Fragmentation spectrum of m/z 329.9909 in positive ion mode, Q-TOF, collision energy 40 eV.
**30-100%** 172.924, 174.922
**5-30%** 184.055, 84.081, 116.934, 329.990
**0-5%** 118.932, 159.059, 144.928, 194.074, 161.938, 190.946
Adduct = [M+H]+
Formula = C11H12BrN3O2S
Smiles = c1cc(C(=O)Nc2nnc(CCCC)s2)oc1Br
